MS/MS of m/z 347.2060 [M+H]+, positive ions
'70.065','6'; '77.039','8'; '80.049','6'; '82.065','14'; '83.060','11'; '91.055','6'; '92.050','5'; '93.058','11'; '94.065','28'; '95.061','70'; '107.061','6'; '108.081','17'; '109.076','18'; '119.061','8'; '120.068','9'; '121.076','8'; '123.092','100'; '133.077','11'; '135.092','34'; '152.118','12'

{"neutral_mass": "346.1980", "candidate_formulas": "C13H26F4N4O2 (-1.3 ppm), C16H25F3N4O (+2.0 ppm), C14H22N10O (+2.7 ppm), C16H30F4OS (+9.7 ppm); 31 CHNOPSFCl formulas within 10 ppm", "formula": "C16H25F3N4O", "fragments": "135.092 C8H11N2+; 123.092 C7H11N2+; 95.061 C5H7N2+", "rdbe": "5", "smiles": "C(C(NC(=O)N1CCC(c2cnn(C)c2)C1)C(F)(F)F)C(C)(C)C", "name": "3-(1-methyl-1H-pyrazol-4-yl)-N-(1,1,1-trifluoro-4,4-dimethylpentan-2-yl)pyrrolidine-1-carboxamide", "instrument": "Bruker timsTOF Pro 2", "collision_energy": "60 eV", "ccs": "183.5"}
